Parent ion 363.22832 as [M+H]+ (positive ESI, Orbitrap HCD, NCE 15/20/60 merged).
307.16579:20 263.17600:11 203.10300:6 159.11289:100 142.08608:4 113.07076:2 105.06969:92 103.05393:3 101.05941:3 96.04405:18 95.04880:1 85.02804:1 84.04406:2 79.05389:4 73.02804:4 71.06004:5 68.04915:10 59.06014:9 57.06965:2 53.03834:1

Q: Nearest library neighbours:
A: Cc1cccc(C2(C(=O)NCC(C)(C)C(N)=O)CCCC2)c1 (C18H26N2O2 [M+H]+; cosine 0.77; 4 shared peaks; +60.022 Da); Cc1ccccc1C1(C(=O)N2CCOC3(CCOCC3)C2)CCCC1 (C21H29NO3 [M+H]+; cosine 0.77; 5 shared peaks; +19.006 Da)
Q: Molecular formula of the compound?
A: C20H30N2O4
Q: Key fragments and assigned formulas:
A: 307.16579 C16H23N2O4+; 263.17600 C15H23N2O2+; 203.10300 C8H15N2O4+; 159.11289 C7H15N2O2+; 105.06969 C8H9+; 96.04405 C5H6NO+; 79.05389 C6H7+; 68.04915 C4H6N+
Q: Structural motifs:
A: ester, secondary amine, carbamate, benzene ring, pyrrolidine
Q: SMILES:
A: CCOC(=O)C1CN(C(=O)OC(C)(C)C)CC1NC(C)c1ccccc1
